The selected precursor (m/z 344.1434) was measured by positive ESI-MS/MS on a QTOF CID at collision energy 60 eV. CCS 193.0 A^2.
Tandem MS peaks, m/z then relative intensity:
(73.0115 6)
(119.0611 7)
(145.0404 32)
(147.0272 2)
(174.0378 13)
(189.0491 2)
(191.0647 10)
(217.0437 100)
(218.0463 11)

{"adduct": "[M+H]+", "formula": "C18H21N3O2S", "groups": "amide, benzene ring, thiazole", "smiles": "Cc1csc(-c2cccc(NC(=O)C(=O)NCC3CCCC3)c2)n1"}
